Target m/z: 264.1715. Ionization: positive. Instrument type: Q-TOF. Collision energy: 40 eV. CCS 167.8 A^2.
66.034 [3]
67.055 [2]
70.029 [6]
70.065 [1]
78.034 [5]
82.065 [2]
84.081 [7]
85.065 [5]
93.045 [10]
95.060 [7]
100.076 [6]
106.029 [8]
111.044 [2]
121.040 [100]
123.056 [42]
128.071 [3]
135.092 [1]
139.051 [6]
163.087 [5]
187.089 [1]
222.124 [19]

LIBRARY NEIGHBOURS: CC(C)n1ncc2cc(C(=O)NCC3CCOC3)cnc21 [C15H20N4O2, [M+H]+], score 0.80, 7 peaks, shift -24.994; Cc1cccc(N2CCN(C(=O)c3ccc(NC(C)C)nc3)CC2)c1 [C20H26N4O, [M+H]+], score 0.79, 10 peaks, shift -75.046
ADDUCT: [M+H]+
NEUTRAL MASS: 263.1634
FORMULA: C14H21N3O2
FRAGMENTS: 222.124 C11H16N3O2+, 123.056 C6H7N2O+, 121.040 C6H5N2O+, 106.029 C6H4NO+, 100.076 C5H10NO+, 95.060 C5H7N2+, 93.045 C5H5N2+, 84.081 C5H10N+
NEUTRAL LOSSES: C3H6 (propene) to 222.124
GROUPS: amide; alcohol; pyridine; pyrrolidine
SMILES: N(c1ccc(C(=O)N2CCCC2CO)cn1)C(C)C
